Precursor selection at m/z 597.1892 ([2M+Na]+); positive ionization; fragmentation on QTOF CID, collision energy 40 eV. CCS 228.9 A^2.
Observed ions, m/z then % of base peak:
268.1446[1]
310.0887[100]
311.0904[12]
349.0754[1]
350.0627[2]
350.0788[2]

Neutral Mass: 287.0994
Formula: C11H12F3N5O
Fragments: 310.0887 C11H12F3N5NaO+
